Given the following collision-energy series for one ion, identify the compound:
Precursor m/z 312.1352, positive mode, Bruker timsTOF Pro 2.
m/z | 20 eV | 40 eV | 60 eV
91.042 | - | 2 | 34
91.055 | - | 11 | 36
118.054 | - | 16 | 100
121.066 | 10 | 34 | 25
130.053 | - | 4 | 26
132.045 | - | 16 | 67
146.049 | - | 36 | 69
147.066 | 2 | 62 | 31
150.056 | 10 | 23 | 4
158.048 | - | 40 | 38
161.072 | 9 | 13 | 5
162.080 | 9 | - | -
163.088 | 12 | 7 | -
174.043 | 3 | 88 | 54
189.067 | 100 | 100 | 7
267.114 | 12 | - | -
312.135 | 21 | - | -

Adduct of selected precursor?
[M+H]+
Which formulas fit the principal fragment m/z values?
189.067 C10H9N2O2+; 174.043 C9H6N2O2+; 163.088 C9H11N2O+; 161.072 C9H9N2O+; 158.048 C9H6N2O+; 146.049 C8H6N2O+; 130.053 C8H6N2+; 121.066 C8H9O+
Chemical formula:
C17H17N3O3
What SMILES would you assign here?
COc1cccc(Cc2noc(-c3noc4c3CCCC4)n2)c1
